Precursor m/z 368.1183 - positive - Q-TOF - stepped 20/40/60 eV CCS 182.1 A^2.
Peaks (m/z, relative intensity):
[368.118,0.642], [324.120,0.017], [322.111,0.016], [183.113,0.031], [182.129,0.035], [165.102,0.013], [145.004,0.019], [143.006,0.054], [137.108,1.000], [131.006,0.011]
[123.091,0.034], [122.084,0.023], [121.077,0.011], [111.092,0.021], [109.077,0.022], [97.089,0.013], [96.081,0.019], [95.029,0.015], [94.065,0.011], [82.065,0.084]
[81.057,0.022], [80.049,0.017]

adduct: [M+H]+
fragments: 182.129 C9H16N3O+, 143.006 C7H5ClF+, 137.108 C8H13N2+, 123.091 C7H11N2+
formula: C17H19ClFN3O3
name: 2-(4-chloro-3-fluorophenyl)-2-[2-(1,3,5-trimethyl-1H-pyrazol-4-yl)propanamido]acetic acid
smiles: Cc1nn(C)c(C)c1C(C)C(=O)NC(C(=O)O)c1ccc(Cl)c(F)c1
